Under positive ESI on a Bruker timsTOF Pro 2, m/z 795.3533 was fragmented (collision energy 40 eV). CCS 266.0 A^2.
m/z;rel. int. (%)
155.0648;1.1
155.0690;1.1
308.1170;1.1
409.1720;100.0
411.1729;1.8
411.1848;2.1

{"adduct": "[2M+Na]+", "formula": "C19H25F3N2O3", "smiles": "O=C(c1ccnc(OC2CCCCC2)c1)N1CCCC(O)(C(F)(F)F)CC1"}
